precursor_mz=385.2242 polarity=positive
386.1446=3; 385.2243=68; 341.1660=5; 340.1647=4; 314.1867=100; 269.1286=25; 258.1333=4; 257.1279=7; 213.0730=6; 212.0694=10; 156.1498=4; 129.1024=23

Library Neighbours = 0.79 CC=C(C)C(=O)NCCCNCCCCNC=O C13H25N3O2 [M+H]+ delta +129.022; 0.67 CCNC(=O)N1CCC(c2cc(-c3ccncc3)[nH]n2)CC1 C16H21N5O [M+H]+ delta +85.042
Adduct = [M+NH4]+
Candidate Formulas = C14H25N9OS (+0.3 ppm), C16H28F3N3OS (-0.4 ppm), C21H25N3O3 (+2.1 ppm), C14H22FN9O2 (+6.3 ppm), C21H28ClF2N (+6.9 ppm); 49 CHNOPSFCl formulas within 10 ppm
Formula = C21H25N3O3
Fragments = 340.1647 C19H22N3O3+; 314.1867 C18H24N3O2+; 269.1286 C16H17N2O2+; 257.1279 C15H17N2O2+; 212.0694 C13H10NO2+; 129.1024 C6H13N2O+
Smiles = CC(=O)N(C)C1CCN(C(=O)c2ccc(OCc3ccccc3)nc2)CC1
Instrument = Bruker timsTOF Pro 2
Collision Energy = 20 eV
Ccs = 203.1
